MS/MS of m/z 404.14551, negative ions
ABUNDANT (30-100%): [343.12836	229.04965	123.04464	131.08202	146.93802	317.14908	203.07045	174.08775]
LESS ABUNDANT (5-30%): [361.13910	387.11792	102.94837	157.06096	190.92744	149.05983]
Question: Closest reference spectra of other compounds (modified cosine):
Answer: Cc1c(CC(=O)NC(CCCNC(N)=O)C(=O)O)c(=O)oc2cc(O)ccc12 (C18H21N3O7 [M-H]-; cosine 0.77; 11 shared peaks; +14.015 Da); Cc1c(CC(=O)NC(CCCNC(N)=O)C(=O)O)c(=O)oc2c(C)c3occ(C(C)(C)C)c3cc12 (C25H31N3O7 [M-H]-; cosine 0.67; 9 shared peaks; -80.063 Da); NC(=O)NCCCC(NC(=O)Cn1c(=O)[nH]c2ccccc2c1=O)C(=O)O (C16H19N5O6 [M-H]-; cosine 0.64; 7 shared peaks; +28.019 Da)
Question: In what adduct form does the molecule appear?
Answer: [M-H]-
Question: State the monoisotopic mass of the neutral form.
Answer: 405.1536
Question: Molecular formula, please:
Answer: C19H23N3O7
Question: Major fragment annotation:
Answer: 343.12836 C18H19N2O5-; 317.14908 C17H21N2O4-; 229.04965 C13H9O4-; 203.07045 C12H11O3-; 131.08202 C5H11N2O2-
Question: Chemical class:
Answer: Amino acids, peptides, and analogues
Question: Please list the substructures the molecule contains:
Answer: carboxylic acid; amide; phenol; urea; benzene ring
Question: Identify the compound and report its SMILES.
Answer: Cc1cc(O)c2c(C)c(CC(=O)NC(CCCNC(N)=O)C(=O)O)c(=O)oc2c1
Question: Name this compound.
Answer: EiM07-28518
Question: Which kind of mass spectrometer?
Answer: Orbitrap ID-X
Question: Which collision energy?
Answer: 30% (normalized)
